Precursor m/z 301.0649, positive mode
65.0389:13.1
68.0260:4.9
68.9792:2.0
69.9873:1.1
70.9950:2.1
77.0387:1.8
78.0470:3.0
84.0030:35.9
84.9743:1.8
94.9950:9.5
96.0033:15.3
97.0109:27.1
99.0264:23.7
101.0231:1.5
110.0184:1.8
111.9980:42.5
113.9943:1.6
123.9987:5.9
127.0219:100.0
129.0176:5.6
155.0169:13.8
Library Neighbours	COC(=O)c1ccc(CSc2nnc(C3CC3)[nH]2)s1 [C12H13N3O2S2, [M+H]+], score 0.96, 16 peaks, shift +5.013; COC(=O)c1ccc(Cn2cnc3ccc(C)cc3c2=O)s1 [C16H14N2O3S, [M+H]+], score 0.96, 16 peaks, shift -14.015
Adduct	[M+H]+
Formula	C15H12N2O3S
Fragments	127.0219 C6H7OS+, 111.9980 C5H4OS+, 99.0264 C5H7S+, 97.0109 C5H5S+, 84.0030 C4H4S+
Smiles	COC(=O)c1ccc(Cn2cnc3ccccc3c2=O)s1
Instrument	Bruker timsTOF Pro 2
Collision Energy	60 eV
Ccs	170.1
